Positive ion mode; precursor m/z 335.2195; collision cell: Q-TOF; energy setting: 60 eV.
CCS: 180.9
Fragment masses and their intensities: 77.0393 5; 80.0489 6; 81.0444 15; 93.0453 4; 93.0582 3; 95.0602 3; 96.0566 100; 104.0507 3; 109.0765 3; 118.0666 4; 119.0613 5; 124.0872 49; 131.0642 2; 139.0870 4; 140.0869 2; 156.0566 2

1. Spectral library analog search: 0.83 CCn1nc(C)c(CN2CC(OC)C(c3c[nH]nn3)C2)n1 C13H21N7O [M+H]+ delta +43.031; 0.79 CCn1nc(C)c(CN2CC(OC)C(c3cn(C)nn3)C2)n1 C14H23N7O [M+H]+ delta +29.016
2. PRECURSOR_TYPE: [M+H]+
3. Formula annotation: C16H26N6O2
4. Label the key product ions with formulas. 139.0870 C7H11N2O+, 124.0872 C6H10N3+, 119.0613 C7H7N2+, 96.0566 C4H6N3+, 93.0582 C6H7N+, 93.0453 C5H5N2+, 81.0444 C4H5N2+, 80.0489 C5H6N+
5. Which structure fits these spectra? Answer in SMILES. CCn1nc(C)c(CNC2CCOC2c2cnn(CCOC)c2)n1
